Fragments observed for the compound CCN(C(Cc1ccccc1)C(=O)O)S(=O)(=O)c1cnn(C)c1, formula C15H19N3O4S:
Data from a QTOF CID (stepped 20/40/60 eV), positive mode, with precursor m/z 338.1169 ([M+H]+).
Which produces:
m/z;相対強度 (%);帰属
81.045;9;C4H5N2+
82.053;19;C4H6N2+
83.061;9;C4H7N2+
91.055;8;C7H7+
97.040;7;
103.055;19;C8H7+
105.071;5;C8H9+
118.066;6;C8H8N+
119.073;14;C8H9N+
120.081;22;C8H10N+
145.007;63;C4H5N2O2S+
146.096;6;C10H12N+
147.105;6;C10H13N+
148.112;100;C10H14N+
292.112;55;C14H18N3O2S+
338.117;43;C15H20N3O4S+
